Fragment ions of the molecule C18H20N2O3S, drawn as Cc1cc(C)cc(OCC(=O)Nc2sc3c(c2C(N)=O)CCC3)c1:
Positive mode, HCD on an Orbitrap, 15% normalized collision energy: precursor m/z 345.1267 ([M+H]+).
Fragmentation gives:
strong (>30%): 206.027 310.090 328.100
weak (<5%): 135.081 166.032
